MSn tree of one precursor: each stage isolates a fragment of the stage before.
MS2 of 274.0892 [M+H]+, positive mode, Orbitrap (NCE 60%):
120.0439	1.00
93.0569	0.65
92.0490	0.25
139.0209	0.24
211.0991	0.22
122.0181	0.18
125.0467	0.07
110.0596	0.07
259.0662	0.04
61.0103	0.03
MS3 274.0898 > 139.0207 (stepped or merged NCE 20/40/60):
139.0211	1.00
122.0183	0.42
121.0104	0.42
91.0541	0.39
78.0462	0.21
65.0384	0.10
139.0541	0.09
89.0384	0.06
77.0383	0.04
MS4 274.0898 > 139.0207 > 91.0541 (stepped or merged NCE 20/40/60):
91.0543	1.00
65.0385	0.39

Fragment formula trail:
C15H16NO2S+ -(C8H9NO)-> C7H7OS+ -(OS)-> C7H7+
Give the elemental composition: C15H15NO2S. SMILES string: Cc1ccc(C(=O)Cc2ccc([S+](C)[O-])cc2)cn1.
